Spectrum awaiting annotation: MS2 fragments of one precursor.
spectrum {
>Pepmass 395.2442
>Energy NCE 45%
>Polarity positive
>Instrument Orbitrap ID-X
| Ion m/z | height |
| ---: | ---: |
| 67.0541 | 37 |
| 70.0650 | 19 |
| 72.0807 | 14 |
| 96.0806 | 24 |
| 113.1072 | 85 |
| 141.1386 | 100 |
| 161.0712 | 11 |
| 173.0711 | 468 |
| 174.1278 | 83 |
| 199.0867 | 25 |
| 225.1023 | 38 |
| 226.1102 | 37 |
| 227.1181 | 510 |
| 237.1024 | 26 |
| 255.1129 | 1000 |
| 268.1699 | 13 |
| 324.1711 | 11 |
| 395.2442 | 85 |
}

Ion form [M+H]+; neutral M computed as 395.2442 - 1.0073 = 394.2369.
Neutral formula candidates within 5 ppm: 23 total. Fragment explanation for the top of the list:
C23H30N4O2 +0.1 ppm, 100%
C14H32FN8O2P -0.2 ppm, 93%
C13H28F2N10O2 +1.1 ppm, 75%
C18H31ClN8 +2.3 ppm, 59%
C16H27FN10O +4.0 ppm, 57%
The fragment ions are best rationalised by C23H30N4O2 (delta +0.1 ppm, RDBE 11).
So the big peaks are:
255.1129 C15H15N2O2+, loss of C8H16N2
227.1181 C14H15N2O+, loss of C9H16N2O
173.0711 C10H9N2O+, loss of C13H22N2O
141.1386 C8H17N2+, loss of C15H14N2O2
113.1072 C6H13N2+, loss of C17H18N2O2
Cleavage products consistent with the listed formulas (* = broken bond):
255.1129 *C(=O)C1CCN(c2ccc3cccc(O)c3n2)CC1
227.1181 *C1CCN(c2ccc3cccc(O)c3n2)CC1
141.1386 *N1CCC(N2CCCC2)C1
Structure: O=C(C1CCN(c2ccc3cccc(O)c3n2)CC1)N1CCC(N2CCCC2)C1 (C23H30N4O2).
